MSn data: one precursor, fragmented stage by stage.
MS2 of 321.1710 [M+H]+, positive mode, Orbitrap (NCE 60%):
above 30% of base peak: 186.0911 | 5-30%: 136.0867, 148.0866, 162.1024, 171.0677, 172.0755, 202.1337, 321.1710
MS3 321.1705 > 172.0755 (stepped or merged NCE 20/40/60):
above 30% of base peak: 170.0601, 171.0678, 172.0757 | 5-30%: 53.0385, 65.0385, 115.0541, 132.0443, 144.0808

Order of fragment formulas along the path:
C19H21N4O+ -(C8H11N3)-> C11H10NO+
FORMULA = C19H20N4O
SMILES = c1ccc2oc(C3CCCN(c4ccnc(C5CC5)n4)C3)nc2c1
